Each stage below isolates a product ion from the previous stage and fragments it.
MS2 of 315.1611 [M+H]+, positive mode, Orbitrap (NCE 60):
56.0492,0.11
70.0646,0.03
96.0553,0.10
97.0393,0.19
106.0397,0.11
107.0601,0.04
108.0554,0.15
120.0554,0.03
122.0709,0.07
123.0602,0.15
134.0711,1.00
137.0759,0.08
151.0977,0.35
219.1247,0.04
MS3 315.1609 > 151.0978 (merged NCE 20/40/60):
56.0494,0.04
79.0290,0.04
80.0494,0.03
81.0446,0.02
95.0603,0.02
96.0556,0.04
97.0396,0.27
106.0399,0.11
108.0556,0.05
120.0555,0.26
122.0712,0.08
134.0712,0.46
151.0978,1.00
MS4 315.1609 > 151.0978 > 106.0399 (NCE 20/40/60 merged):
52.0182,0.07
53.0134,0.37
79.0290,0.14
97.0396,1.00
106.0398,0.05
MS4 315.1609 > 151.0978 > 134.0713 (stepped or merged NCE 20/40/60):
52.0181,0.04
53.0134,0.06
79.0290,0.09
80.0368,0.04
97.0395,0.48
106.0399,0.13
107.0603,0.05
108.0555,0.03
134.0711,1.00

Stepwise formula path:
C17H20FN4O+ -(C10H9FO)-> C7H11N4+ -(C2H7N)-> C5H4N3+
C17H20FN4O+ -(C10H9FO)-> C7H11N4+ -(H3N)-> C7H8N3+
- Determine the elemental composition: C17H19FN4O
- Structure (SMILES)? Cc1ccc(CCC(=O)N2CC(Nc3ncccn3)C2)cc1F
